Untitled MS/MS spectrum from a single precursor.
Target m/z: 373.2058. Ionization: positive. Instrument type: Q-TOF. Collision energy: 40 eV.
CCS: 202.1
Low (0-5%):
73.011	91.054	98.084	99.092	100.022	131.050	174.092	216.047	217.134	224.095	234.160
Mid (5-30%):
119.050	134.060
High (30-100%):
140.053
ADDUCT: [M+H]+
FORMULA: C20H28N4OS
NAME: N-[2-(5-methyl-1,3-thiazol-2-yl)propan-2-yl]-3-[(4-methylpiperazin-1-yl)methyl]benzamide
SMILES: Cc1cnc(C(C)(C)NC(=O)c2cccc(CN3CCN(C)CC3)c2)s1
